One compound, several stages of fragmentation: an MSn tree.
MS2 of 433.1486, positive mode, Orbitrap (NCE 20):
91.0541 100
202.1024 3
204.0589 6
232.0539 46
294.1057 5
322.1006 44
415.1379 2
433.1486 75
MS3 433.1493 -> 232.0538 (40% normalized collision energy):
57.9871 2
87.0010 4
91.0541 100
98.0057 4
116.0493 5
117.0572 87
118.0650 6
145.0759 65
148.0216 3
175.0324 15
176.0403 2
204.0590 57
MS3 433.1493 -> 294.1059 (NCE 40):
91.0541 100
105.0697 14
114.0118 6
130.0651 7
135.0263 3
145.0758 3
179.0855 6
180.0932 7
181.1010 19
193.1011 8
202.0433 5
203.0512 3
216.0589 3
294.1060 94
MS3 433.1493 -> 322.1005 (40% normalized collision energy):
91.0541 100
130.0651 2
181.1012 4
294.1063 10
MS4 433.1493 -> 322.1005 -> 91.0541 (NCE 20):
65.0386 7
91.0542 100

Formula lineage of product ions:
C24H22FN4OS+ -(C13H12FN)-> C11H10N3OS+
C24H22FN4OS+ -(C7H6FNO)-> C17H16N3S+
C24H22FN4OS+ -(C6H6FN)-> C18H16N3OS+ -(C11H9N3OS)-> C7H7+
Adduct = [M+H]+
Formula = C24H21FN4OS
Smiles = c1cc(NC(=O)CSc2nnc(Cc3ccccc3)n2Cc2ccccc2)ccc1F
